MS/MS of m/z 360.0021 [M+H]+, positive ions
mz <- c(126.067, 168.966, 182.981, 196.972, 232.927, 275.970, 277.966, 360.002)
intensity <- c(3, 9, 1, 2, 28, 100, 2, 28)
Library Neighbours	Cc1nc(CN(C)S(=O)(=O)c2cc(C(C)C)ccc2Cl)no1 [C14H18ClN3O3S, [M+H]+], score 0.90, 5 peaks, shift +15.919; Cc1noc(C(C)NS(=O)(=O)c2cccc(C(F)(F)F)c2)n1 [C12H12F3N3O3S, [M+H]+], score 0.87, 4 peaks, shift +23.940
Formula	C12H14BrN3O3S
Fragments	275.970 C9H11BrNO2S+; 232.927 C7H6BrO2S+; 168.966 C7H6Br+
Rdbe	7
Groups	sulfonamide, benzene ring, aryl bromide
Smiles	Cc1noc(CN(C)S(=O)(=O)c2cc(Br)ccc2C)n1
Name	5-bromo-N,2-dimethyl-N-[(3-methyl-1,2,4-oxadiazol-5-yl)methyl]benzene-1-sulfonamide
Instrument	Bruker timsTOF Pro 2
Collision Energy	20 eV
Ccs	170.4
